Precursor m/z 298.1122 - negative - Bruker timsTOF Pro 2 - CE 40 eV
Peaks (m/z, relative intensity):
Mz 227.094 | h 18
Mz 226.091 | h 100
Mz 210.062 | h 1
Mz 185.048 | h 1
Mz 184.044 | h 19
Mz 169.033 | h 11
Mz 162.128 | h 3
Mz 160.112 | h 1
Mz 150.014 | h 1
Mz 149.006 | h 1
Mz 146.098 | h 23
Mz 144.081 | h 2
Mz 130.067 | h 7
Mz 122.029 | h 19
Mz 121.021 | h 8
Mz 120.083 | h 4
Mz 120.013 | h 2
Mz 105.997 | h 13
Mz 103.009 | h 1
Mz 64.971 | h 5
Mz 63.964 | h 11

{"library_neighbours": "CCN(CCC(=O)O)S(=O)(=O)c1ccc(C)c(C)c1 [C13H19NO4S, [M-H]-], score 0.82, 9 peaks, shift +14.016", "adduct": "[M-H]-", "neutral_mass": "299.1191", "formula": "C14H21NO4S", "precursor_ion": "C14H20NO4S-", "fragments": "226.091 C11H16NO2S-, 184.044 C8H10NO2S-, 122.029 C3H8NO2S-, 105.997 C2H4NO2S-, 63.964 O2S-", "smiles": "CCc1ccccc1S(=O)(=O)N(CCC(=O)O)C(C)C"}
